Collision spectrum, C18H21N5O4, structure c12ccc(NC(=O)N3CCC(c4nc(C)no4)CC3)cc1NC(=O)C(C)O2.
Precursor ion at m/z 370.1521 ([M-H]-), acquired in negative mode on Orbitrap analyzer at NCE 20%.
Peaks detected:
medium (5 to 30%): 166.098 203.046 314.126 327.146. tall (over 30%): 370.152.
